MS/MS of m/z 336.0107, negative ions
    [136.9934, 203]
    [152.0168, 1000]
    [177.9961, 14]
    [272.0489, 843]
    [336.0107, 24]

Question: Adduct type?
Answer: [M-H]-
Question: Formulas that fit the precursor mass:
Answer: C9H4F5N7S (+3.2 ppm), C13H11N3O4S2 (-3.3 ppm), C9H13ClN5O3PS (+4.3 ppm); 47 CHNOPSFCl formulas within 5 ppm
Question: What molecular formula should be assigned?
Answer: C13H11N3O4S2
Question: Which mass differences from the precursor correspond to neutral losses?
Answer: O2S (sulfur dioxide) to 272.0489
Question: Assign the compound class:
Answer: Carboxylic acids and derivatives / Amino acids, peptides, and analogues
Question: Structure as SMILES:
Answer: CN1C(C(=O)Nc2ccccn2)=C(O)c2sccc2S1(=O)=O
Question: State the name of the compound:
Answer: tenoxicam
Question: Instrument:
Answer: Orbitrap ID-X
Question: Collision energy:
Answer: NCE 20
